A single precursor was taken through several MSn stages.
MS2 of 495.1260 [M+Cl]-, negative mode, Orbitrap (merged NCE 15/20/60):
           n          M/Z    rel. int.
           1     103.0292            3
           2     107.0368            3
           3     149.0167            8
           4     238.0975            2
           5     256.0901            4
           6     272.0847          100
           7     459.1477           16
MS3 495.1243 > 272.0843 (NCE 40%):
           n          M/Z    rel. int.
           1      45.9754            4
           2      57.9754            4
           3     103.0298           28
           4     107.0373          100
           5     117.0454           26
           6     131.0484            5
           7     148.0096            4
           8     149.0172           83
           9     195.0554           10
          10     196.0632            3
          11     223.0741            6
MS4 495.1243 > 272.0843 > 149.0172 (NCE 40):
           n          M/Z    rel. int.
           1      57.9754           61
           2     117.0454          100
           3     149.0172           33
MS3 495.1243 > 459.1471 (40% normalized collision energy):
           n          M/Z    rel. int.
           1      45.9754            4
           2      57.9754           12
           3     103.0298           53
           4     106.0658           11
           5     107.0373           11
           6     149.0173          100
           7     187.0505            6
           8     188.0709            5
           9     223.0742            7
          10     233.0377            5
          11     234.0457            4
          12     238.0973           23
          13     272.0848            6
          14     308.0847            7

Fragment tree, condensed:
C25H24ClN4O3S- -(ClH)-> C25H23N4O3S-
1. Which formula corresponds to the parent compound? C25H24N4O3S
2. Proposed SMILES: COc1ccc(N2C(=O)C(CC(=O)Nc3cccc(C)c3)N(Cc3ccncc3)C2=S)cc1
